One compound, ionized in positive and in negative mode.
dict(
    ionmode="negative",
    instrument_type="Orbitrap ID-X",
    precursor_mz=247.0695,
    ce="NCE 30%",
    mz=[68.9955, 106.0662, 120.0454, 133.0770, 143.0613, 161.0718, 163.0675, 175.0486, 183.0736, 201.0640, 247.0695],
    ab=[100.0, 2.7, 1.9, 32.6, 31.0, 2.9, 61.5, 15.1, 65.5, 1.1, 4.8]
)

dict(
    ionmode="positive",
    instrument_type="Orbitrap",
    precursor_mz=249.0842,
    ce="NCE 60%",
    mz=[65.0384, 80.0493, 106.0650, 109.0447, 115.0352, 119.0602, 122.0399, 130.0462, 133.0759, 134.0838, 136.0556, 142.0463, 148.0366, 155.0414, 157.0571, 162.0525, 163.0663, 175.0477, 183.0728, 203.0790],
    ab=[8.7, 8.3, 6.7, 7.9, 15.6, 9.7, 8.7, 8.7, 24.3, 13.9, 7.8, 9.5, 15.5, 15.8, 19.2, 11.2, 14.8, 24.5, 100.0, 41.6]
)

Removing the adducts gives 248.0768 from 247.0695 as [M-H]-; 248.0769 from 249.0842 as [M+H]+.
Formula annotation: C10H11F3N2O2
Note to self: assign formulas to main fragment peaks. from the [M-H]- precursor, 183.0736 C9H9F2N2-; 163.0675 C9H8FN2-; 143.0613 C9H7N2-; 133.0770 C8H9N2-; 68.9955 CF3-
What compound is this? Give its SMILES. CC(C(=O)O)n1nc(C(F)(F)F)c2c1CCC2
